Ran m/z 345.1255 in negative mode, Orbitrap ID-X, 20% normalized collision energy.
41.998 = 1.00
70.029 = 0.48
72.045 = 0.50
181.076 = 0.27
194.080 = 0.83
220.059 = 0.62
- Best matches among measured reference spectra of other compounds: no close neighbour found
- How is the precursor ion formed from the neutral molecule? [M-H]-
- Which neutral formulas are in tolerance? C18H19FN2O4 (-0.3 ppm), C20H23ClO3 (-2.3 ppm), C19H20F2N2S (+3.6 ppm); 43 CHNOPSFCl formulas within 5 ppm
- Formula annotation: C18H19FN2O4
- Annotated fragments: 41.998 CNO-
- Functional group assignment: alcohol; urea; benzene ring; aryl fluoride
- Assigned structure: CC(O)(CNC(=O)NCc1ccc(F)cc1)c1ccc2c(c1)OCO2
